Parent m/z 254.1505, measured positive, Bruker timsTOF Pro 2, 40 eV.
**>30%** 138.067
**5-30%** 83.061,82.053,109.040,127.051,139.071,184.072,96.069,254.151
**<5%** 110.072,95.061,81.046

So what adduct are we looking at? [M+H]+
How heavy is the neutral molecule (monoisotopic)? 253.1426
Which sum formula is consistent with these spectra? C12H19N3O3
Propose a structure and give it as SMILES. Cn1cncc1C(=O)N(CC(=O)O)CC(C)(C)C
